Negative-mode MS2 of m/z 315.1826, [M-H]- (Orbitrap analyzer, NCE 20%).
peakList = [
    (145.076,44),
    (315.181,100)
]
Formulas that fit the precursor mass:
C17H24N4O2 (-0.2 ppm), C9H26ClFN8O (-1.1 ppm), C10H24N10S (-2.3 ppm), C14H25FN4O3 (-3.8 ppm); 12 CHNOPSFCl formulas within 5 ppm
Which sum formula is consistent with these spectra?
C17H24N4O2
SMILES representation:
O=C(Cn1c(C)nc2ccccc21)NCCCN1CCOCC1
